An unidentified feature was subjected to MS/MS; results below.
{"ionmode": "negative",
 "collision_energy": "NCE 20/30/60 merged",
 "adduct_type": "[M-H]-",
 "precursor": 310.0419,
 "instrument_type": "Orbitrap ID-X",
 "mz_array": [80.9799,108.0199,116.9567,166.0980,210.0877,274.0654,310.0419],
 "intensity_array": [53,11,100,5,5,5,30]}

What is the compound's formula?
C13H14ClN3O2S
Structure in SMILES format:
O=C(Nc1cnn(CC2CCCO2)c1)c1ccc(Cl)s1
